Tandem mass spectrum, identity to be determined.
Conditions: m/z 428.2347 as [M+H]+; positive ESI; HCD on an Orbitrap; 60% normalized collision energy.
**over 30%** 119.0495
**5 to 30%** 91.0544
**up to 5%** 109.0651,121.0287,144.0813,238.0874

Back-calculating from [M+H]+, 428.2347 - 1.0073 yields a neutral mass of 427.2274 Da.
For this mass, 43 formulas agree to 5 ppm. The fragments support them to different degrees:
C25H34NO3P -0.5 ppm, 100%
C24H30FN3O3 +0.7 ppm, 100%
C26H34ClNO2 -0.9 ppm, 100%
C27H29N3O2 +3.4 ppm, 100%
C24H33N3O2S -4.5 ppm, 100%
Tied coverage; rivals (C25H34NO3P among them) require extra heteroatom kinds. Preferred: C27H29N3O2, +3.4 ppm, RDBE 15.
My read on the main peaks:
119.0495 C8H7O+, loss of C19H23N3O
91.0544 C7H7+, loss of C20H23N3O2; benzyl/tropylium
Rough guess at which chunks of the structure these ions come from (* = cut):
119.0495 *C(=O)c1ccccc1C
91.0544 *c1ccccc1C
Name: Mozavaptan; Formula: C27H29N3O2; SMILES: Cc1ccccc1C(=O)Nc1ccc(C(=O)N2CCCC(N(C)C)c3ccccc32)cc1
Assign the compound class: Anilides
